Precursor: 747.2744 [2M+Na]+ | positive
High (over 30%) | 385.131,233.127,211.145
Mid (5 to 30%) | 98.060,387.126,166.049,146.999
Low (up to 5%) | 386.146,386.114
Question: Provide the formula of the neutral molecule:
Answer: C17H22N4O3S
Question: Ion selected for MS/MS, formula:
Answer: C34H44N8NaO6S2+
Question: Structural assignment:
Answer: O=C(CN1CCOCC1c1nc(-c2cccs2)no1)NCC1CCC1
Question: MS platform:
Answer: Bruker timsTOF Pro 2
Question: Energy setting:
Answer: 60 eV
Question: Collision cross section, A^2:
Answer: 259.4
